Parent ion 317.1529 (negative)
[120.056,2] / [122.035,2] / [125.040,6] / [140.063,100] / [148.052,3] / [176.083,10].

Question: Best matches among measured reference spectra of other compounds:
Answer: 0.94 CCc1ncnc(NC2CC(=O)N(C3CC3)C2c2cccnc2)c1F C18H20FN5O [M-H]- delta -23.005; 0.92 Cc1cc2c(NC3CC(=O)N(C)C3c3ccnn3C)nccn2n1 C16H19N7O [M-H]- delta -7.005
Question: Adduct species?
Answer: [M-H]-
Question: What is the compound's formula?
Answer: C15H19FN6O
Question: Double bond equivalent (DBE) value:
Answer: 9
Question: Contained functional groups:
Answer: piperidine, pyrimidine, aryl fluoride
Question: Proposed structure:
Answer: CCc1ncnc(NC2CCCN(c3ncc[nH]c3=O)C2)c1F
Question: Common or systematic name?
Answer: 3-{3-[(6-ethyl-5-fluoropyrimidin-4-yl)amino]piperidin-1-yl}-1,2-dihydropyrazin-2-one
Question: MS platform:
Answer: Bruker timsTOF Pro 2
Question: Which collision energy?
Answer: 40 eV
Question: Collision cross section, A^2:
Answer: 264.9
